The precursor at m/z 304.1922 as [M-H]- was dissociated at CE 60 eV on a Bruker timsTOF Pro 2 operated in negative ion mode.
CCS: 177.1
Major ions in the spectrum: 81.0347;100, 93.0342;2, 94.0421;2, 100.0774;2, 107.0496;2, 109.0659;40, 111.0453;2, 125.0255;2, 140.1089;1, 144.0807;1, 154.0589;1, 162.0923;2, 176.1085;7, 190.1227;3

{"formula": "C18H27NO3", "smiles": "O=C(O)CC1(CC(=O)N2CCCC3(CC=CCC3)C2)CCC1"}
